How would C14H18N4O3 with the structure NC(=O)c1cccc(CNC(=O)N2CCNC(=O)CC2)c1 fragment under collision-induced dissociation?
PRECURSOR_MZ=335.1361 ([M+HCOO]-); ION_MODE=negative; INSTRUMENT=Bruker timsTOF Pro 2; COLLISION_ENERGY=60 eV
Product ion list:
<peaks>
113.0716  999
157.0406  132
111.0557  59
84.0453  57
132.0457  42
85.0408  39
175.0525  27
</peaks>
Ion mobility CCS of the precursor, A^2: 175.1
